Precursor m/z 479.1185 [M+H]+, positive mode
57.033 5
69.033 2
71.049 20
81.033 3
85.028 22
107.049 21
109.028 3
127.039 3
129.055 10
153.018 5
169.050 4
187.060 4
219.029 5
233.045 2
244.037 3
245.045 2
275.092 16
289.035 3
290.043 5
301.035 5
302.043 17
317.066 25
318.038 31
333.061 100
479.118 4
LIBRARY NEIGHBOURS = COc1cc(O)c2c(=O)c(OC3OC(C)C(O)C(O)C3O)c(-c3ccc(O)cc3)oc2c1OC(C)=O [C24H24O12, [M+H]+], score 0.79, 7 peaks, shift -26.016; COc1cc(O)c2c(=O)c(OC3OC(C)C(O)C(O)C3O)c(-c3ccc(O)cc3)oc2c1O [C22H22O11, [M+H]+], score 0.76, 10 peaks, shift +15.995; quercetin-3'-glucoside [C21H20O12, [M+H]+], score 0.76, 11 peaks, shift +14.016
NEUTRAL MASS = 478.1111
FORMULA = C22H22O12
FRAGMENTS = 333.061 C16H13O8+, 318.038 C15H10O8+, 317.066 C16H13O7+
DIAGNOSTIC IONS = 153.018 = flavonoid A-ring RDA ion (1,3A+)
CLASS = Phenylpropanoids and polyketides > Flavonoids > Flavonoid glycosides
SMILES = COc1c(O)cc(-c2oc3cc(O)cc(O)c3c(=O)c2OC2OC(C)C(O)C(O)C2O)cc1O
NAME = Mearnsitrin
REPORTED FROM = Syzygium samarangense, Acacia silvestris, Acacia mearnsii, Acacia irrorata, among others
INSTRUMENT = Orbitrap ID-X
COLLISION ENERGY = merged NCE 20/30/60
